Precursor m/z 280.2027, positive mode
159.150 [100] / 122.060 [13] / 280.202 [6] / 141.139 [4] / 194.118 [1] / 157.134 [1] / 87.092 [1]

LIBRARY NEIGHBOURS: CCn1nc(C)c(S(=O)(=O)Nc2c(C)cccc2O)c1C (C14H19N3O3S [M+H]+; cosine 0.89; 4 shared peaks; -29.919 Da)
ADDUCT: [M+H]+
FORMULA: C15H25N3O2
FRAGMENTS: 159.150 C8H19N2O+; 141.139 C8H17N2+; 122.060 C7H8NO+
RDBE: 5
SMILES: [nH]1c(C)cc(C)c1C(=O)N1CCN(C(CC)CO)CC1
INSTRUMENT: Bruker timsTOF Pro 2
COLLISION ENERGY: 20 eV
CCS: 170.8
